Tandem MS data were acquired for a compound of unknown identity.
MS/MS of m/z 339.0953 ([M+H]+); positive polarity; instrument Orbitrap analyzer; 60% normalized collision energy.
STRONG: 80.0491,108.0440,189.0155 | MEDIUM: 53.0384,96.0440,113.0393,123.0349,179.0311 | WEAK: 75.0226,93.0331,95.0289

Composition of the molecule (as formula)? C16H13F3N2O3. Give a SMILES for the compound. O=C(c1ccc(OC(F)(F)F)cc1)N1CCOc2ncccc2C1.
